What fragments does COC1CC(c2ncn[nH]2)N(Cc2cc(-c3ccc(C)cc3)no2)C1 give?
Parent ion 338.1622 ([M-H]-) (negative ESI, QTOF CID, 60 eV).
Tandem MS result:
81.0337 65 C5H5O-
93.0206 76 C3HN4-
94.0410 100 C4H4N3-
108.0569 76 C5H6N3-
118.0409 69 C6H4N3-
120.0560 66 C6H6N3-
122.0360 99 C5H4N3O-
133.0518 89 C6H5N4-
135.0671 83 C6H7N4-
145.0521 98 C7H5N4-
147.0672 19 C7H7N4-
167.0942 22 C7H11N4O-
